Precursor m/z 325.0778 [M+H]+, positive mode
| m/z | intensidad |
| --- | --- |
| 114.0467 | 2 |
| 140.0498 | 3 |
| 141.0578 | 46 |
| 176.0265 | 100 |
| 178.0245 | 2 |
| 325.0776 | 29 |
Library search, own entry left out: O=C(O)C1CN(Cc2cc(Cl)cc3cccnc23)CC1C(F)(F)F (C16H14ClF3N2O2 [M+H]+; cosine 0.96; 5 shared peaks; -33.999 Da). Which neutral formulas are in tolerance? C15H17ClN2O2S (+1.8 ppm), C11H15F2N2O5P (+5.7 ppm), C11H13N6O4P (-9.5 ppm); 91 CHNOPSFCl formulas within 10 ppm. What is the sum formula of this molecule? C15H17ClN2O2S. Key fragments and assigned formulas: 176.0265 C10H7ClN+; 141.0578 C10H7N+; 140.0498 C10H6N+. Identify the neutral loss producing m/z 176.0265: C5H11NO2S. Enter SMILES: O=S1(=O)CCCC(NCc2c(Cl)ccc3cccnc23)C1. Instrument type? Bruker timsTOF Pro 2. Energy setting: stepped 20/40/60 eV. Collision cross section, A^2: 169.8.
